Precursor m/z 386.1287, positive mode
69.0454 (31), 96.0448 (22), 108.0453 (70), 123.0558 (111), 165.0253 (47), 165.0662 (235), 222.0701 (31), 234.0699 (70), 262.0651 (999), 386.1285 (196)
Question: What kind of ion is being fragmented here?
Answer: [M+H]+
Question: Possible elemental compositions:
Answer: C12H25Cl2N7OS (-1.1 ppm), C18H19N5O3S (+1.5 ppm), C17H23NO7S (+4.9 ppm), C18H24FNO3S2 (+8.5 ppm), C23H19N3OS (-9.0 ppm); 122 CHNOPSFCl formulas within 10 ppm
Question: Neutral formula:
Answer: C18H19N5O3S
Question: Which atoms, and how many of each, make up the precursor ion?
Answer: C18H20N5O3S+
Question: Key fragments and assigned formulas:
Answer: 262.0651 C12H12N3O2S+; 165.0662 C8H9N2O2+; 123.0558 C6H7N2O+
Question: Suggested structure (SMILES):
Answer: COc1ccc(-n2c(C)nnc2SCC(=O)NCc2ncccc2O)cc1
Question: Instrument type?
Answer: Bruker timsTOF Pro 2
Question: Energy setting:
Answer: stepped 20/40/60 eV
Question: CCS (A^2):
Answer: 192.8
